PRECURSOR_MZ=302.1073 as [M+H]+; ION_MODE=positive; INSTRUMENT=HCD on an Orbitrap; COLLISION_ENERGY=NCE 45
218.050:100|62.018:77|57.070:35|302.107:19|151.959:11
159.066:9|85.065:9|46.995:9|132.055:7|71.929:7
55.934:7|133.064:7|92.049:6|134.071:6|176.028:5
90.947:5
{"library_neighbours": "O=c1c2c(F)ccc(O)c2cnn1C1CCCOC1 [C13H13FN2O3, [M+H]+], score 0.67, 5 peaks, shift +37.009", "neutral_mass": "301.0997", "formula": "C14H15N5OS", "fragments": "218.050 C9H8N5S+, 92.049 C6H6N+, 85.065 C5H9O+, 57.070 C4H9+", "diagnostic_ions": "57.070 = butyl cation", "groups": "amide; benzene ring", "smiles": "CC(C)CC(=O)Nc1cccc(-c2nn3cnnc3s2)c1"}
